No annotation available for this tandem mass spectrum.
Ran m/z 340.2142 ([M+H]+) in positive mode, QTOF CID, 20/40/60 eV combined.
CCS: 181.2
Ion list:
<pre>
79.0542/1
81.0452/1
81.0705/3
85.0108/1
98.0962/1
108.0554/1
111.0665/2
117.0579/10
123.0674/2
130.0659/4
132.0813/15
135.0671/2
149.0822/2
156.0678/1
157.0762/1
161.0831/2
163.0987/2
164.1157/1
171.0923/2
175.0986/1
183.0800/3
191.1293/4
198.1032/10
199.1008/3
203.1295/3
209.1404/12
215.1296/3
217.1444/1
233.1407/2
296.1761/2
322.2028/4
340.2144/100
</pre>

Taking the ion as [M+H]+, the neutral mass is 340.2142 - 1.0073 = 339.2069 Da.
21 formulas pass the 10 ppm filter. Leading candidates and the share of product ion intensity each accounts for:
C16H26FN5O2 -0.4 ppm, 65%
C19H25N5O +3.0 ppm, 83%
C16H29N5OS -7.0 ppm, 64%
Result: C19H25N5O explains the most MS/MS signal at +3.0 ppm, RDBE 10.
Main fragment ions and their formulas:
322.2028 C19H24N5+, loss of water (H2O)
209.1404 C10H17N4O+, loss of C9H9N
198.1032 C12H12N3+, loss of C7H14N2O
191.1293 C10H15N4+, loss of C9H11NO
132.0813 C9H10N+, loss of C10H16N4O
130.0659 C9H8N+, loss of C10H18N4O
117.0579 C8H7N+, loss of C11H19N4O
Substructure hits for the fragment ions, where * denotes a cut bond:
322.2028 *CC1CCCCN1c1cc(N2CCNc3ccccc3C2)ncn1
209.1404 *N(*)c1cc(N2CCCCC2CO)ncn1
132.0813 *CCNc1ccccc1C*
130.0659 *CCNc1ccccc1C*
The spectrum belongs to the C19H25N5O compound OCC1CCCCN1c1cc(N2CCNc3ccccc3C2)ncn1.
